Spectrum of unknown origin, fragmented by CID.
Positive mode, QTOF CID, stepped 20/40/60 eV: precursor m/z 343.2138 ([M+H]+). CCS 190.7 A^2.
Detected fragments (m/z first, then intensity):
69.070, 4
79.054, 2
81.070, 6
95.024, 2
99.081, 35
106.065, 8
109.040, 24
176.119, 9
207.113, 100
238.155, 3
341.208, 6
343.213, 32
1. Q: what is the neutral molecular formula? C19H26N4O2
2. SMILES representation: C(C)(c1ccccn1)N(C)C(=O)c1cnn(CC2CCOCC2)c1C
